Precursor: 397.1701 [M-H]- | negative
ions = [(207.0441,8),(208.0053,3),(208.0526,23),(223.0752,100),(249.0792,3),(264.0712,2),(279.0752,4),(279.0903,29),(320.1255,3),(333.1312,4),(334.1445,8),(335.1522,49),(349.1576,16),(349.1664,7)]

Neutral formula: C21H26N4O2S
Give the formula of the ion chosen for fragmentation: C21H25N4O2S-
2D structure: O=c1nc2[nH]cc(-c3cccc(C(=O)NCC(CC)(CC)SC)c3)cc-2n1C
Which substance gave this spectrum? N-[2-ethyl-2-(methylsulfanyl)butyl]-3-{1-methyl-2-oxo-1H,2H,4H-imidazo[4,5-b]pyridin-6-yl}benzamide
Which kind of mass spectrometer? Bruker timsTOF Pro 2
Collision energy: 60 eV
Collision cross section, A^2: 209.7
